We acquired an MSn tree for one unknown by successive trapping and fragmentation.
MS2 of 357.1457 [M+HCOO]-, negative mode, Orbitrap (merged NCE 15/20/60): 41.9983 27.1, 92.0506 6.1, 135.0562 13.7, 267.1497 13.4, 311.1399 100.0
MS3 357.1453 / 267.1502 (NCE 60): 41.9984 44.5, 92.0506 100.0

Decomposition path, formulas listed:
C19H21N2O5-, minus C2H2O4 gives C17H19N2O-
Best-fit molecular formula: C18H20N2O3. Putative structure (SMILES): Cc1ncc(C(=O)O)cc1C(=O)NCc1ccc(C(C)C)cc1.
